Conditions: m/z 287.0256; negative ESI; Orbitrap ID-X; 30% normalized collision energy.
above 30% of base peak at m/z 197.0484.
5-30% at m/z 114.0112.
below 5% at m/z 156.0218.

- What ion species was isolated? [M-H]-
- what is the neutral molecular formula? C11H13ClN2O3S
- Which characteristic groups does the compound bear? carboxylic acid, amide, thioether, aryl chloride
- Which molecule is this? 3-(4-chloro-1-methyl-1H-pyrrole-2-amido)thiolane-3-carboxylic acid
- Annotation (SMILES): Cn1cc(Cl)cc1C(=O)NC1(C(=O)O)CCSC1
